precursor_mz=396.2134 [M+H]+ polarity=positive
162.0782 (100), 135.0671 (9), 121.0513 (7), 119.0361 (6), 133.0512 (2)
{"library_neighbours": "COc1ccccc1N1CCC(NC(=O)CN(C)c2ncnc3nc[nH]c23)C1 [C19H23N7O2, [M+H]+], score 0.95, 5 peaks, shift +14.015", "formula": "C20H25N7O2", "fragments": "162.0782 C7H8N5+; 121.0513 C5H5N4+; 119.0361 C5H3N4+", "smiles": "COc1cccc(N2CCC(CNC(=O)CN(C)c3ncnc4nc[nH]c34)C2)c1", "instrument": "Bruker timsTOF Pro 2", "collision_energy": "60 eV", "ccs": "191.2"}
